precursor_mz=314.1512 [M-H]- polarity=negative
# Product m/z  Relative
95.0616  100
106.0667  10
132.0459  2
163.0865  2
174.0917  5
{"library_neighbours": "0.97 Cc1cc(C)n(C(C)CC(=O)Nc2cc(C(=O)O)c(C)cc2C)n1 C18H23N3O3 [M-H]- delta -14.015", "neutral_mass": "315.1583", "candidate_formulas": "C17H21N3O3 (+0.6 ppm), C10H27ClN5O2P (-1.9 ppm), C12H24F3N3OS (-2.4 ppm), C11H22N7O2P (+3.9 ppm); 34 CHNOPSFCl formulas within 10 ppm", "formula": "C17H21N3O3", "groups": "carboxylic acid; amide; benzene ring; pyrazole", "smiles": "Cc1cc(C)n(C(C)CC(=O)Nc2ccc(C(=O)O)c(C)c2)n1", "instrument": "Bruker timsTOF Pro 2", "collision_energy": "40 eV", "ccs": "182.7"}
